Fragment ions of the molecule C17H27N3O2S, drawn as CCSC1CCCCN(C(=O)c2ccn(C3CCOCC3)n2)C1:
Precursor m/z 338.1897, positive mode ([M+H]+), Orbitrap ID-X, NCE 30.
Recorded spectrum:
strong (>30%): 124.0502 [C5H6N3O+] 192.1129 [C10H14N3O+]
medium (5-30%): 81.0696 [C6H9+] 95.0238 [C4H3N2O+] 112.0502 254.1322 [C12H20N3OS+] 266.1321 [C13H20N3OS+]
weak (<5%): 67.0539 [C5H7+] 75.0260 [C3H7S+] 83.0488 [C5H7O+] 85.0644 [C5H9O+] 98.0961 [C6H12N+] 143.0886 [C8H15S+] 204.1133 [C11H14N3O+] 276.1710 [C15H22N3O2+] 338.1900 [C17H28N3O2S+]
